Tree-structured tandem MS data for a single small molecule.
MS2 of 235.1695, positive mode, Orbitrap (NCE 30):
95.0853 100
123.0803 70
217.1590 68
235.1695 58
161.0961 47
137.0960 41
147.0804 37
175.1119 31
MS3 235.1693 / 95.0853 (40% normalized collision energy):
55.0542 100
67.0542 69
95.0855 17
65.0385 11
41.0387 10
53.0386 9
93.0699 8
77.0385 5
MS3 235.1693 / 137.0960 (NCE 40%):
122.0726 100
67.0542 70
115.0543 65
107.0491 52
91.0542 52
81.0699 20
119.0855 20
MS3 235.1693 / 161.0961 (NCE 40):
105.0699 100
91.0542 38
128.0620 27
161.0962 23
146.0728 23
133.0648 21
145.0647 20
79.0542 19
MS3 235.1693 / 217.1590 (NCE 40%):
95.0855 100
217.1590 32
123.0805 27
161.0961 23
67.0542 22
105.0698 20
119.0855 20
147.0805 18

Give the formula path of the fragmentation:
C15H23O2+, minus C8H12O2 gives C7H11+
C15H23O2+, minus C6H10O gives C9H13O+
C15H23O2+, minus C4H10O gives C11H13O+
C15H23O2+, minus H2O gives C15H21O+
ADDUCT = [M+H]+
FORMULA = C15H22O2
SMILES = OC(=O)C1=CC2CC(C)(C)CC23C(C)CCC13
